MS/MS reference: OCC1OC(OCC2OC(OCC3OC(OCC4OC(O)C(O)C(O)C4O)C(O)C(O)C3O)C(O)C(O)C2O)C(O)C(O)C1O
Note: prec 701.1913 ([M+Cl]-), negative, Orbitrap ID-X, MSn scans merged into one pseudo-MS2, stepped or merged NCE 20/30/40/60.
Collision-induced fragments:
mz           RA
-------------------------
59.0136      425
89.0241      380
101.0241     322
179.0554     280
341.1071     207
383.1177     421
503.1602     285
545.1707     999
